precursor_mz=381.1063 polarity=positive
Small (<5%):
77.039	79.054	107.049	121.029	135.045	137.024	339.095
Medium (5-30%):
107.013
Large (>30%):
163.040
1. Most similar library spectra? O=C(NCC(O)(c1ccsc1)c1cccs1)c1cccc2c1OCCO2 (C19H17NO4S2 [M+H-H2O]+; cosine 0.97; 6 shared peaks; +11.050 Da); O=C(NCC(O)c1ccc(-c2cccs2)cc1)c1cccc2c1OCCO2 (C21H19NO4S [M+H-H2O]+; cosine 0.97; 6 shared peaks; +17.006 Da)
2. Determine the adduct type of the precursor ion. [M+H]+
3. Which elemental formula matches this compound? C18H15F3N2O4
4. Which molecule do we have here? N-[2-acetamido-5-(trifluoromethyl)phenyl]-2,3-dihydro-1,4-benzodioxine-5-carboxamide
5. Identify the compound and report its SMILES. CC(=O)Nc1ccc(C(F)(F)F)cc1NC(=O)c1cccc2c1OCCO2
6. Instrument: Bruker timsTOF Pro 2
7. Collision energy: stepped 20/40/60 eV
8. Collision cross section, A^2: 183.8
